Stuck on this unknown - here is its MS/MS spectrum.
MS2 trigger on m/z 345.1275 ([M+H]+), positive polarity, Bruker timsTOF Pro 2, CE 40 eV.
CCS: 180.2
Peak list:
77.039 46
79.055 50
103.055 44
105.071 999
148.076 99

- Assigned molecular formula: C18H20N2O3S
- Output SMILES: CC(CNS(=O)(=O)Cc1cccc(C)c1)c1nc2ccccc2o1
- Best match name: N-[2-(1,3-benzoxazol-2-yl)propyl]-1-(3-methylphenyl)methanesulfonamide
